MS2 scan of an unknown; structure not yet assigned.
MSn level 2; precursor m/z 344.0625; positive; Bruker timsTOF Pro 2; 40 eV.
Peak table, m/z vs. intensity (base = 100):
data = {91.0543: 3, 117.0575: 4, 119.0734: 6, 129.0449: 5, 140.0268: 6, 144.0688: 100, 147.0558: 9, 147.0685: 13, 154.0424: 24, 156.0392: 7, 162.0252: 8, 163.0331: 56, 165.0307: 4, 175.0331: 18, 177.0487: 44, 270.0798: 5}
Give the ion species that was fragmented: [M+H]+. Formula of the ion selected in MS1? C17H15ClN3OS+. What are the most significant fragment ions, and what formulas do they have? 177.0487 C9H9N2S+; 163.0331 C8H7N2S+; 154.0424 C8H9ClN+. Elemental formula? C17H14ClN3OS. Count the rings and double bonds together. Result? 12. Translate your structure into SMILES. Cc1ccc(NC(=O)CSc2ncnc3ccccc23)c(Cl)c1.
